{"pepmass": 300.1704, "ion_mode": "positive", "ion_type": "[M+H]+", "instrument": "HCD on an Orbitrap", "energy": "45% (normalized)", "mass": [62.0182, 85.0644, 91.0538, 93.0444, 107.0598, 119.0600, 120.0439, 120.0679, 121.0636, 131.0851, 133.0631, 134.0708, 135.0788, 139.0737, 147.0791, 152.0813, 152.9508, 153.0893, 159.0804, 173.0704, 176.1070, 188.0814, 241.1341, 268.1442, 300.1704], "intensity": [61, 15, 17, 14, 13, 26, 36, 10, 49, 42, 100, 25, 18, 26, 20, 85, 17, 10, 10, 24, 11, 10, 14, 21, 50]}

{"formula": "C17H21N3O2", "smiles": "CCC1CN(c2ccccc2)CCN1C(=O)c1coc(C)n1"}
